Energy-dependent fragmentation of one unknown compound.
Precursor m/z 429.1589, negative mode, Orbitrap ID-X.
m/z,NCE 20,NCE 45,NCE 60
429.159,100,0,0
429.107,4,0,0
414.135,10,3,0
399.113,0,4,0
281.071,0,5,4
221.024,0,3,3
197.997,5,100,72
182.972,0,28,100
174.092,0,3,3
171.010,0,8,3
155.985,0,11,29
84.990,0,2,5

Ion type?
[M-H]-
Fragment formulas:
197.997 C8H5ClNO3-
Molecular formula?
C23H27ClN2O4
Output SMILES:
COc1cc(OC)c(NC(=O)C2CCCN(C(=O)c3cc(C)cc(C)c3)C2)cc1Cl
